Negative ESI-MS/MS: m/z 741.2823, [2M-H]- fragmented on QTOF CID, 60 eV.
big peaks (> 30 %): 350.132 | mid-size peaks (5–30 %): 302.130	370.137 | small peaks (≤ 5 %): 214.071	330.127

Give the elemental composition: C17H20F3N3O3
Elucidated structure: CC(C)(O)C1CCCN1C(=O)c1ccc2c(c1)[nH]c(=O)n2CC(F)(F)F
